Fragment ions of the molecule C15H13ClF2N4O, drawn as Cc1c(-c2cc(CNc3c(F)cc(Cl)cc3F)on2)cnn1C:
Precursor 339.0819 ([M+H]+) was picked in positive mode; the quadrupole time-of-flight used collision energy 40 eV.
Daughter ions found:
strong (> 30 %): m/z 177.091, 148.088
medium (5–30 %): m/z 176.008 [C7H5ClF2N+], 134.072, 122.072, 121.077, 119.061, 96.069 [C5H8N2+]
Collision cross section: 182.7
